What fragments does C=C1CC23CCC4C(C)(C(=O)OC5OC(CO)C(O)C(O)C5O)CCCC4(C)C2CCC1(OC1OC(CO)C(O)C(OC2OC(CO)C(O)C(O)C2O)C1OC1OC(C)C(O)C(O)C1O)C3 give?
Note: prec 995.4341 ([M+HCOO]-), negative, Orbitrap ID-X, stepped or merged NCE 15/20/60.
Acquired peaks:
- DOMINANT: 787.373 [C38H59O17-], 479.264 [C26H39O8-], 317.211
- INTERMEDIATE: 949.428 [C44H69O22-], 625.322, 461.253 [C26H37O7-], 413.231, 113.024 [C5H5O3-]
